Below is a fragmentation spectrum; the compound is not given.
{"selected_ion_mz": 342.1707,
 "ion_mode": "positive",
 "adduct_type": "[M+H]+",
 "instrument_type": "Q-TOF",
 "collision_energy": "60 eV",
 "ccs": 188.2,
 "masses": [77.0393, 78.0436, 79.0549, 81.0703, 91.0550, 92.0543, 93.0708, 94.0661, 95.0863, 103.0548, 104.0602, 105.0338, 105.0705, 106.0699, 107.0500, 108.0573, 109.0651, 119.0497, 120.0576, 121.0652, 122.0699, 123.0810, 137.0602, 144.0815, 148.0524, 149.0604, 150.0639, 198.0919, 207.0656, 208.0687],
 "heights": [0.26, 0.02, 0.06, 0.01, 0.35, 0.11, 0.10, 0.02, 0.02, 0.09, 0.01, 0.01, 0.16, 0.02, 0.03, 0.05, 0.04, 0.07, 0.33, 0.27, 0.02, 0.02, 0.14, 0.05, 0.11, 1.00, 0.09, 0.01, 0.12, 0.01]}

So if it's [M+H]+, the molecule itself is 342.1707 - 1.0073 = 341.1634 Da.
Within 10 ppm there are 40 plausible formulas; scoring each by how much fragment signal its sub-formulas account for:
C17H24FNO5 -1.3 ppm, 92%
C20H23NO4 +2.1 ppm, 92%
C15H24ClN5O2 +4.6 ppm, 92%
C14H24N5O3P +5.1 ppm, 92%
Equal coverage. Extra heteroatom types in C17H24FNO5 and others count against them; C20H23NO4 stands (+2.1 ppm, RDBE 10).
Major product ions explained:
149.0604 C9H9O2+, loss of C11H15NO2
121.0652 C8H9O+, loss of C12H15NO3
120.0576 C8H8O+, loss of C12H16NO3
91.0550 C7H7+, loss of C13H17NO4; benzyl/tropylium
77.0393 C6H5+, loss of C14H19NO4; phenyl
Structural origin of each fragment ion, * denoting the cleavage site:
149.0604 *Oc1c(C)cc(C(*)=O)cc1C
121.0652 *Oc1c(C)cc(*)cc1C
120.0576 *Oc1c(C)cc(*)cc1C
77.0393 *c1ccccc1*
Final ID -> Cc1cc(C(=O)Nc2ccccc2C(C)C)cc(C)c1OCC(=O)O | C20H23NO4
